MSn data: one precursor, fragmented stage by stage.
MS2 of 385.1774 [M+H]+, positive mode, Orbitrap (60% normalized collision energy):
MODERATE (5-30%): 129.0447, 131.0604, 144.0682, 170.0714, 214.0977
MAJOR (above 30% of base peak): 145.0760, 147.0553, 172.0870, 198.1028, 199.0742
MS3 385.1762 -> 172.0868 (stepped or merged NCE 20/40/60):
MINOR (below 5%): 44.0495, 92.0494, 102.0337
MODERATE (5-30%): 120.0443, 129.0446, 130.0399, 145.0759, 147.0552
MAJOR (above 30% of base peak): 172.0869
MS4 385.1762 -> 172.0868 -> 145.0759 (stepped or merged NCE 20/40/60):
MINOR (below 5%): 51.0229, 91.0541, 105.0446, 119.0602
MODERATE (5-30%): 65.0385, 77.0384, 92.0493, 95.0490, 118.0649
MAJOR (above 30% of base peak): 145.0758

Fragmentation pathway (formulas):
C22H21N6O+ -(C12H11N3O)-> C10H10N3+ -(CHN)-> C9H9N2+
{"formula": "C22H20N6O", "smiles": "O=c1cc(N2CCN(c3cnc4ccccc4n3)CC2)c(-c2ccccc2)n[nH]1"}
